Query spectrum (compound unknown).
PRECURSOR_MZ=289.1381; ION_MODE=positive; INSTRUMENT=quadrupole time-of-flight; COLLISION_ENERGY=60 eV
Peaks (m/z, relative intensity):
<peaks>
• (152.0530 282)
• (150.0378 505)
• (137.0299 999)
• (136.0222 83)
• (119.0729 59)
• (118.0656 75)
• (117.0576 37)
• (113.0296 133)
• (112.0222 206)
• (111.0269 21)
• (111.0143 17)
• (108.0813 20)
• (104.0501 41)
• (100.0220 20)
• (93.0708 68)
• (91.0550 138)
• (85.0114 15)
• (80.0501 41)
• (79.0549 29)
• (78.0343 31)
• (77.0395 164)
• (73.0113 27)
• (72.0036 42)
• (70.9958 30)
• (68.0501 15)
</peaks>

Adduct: [M+H]+. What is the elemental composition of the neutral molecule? C16H20N2OS. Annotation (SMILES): C1(C(=O)NC(c2nc(C)cs2)C2CC2)CC2C=CC1C2.
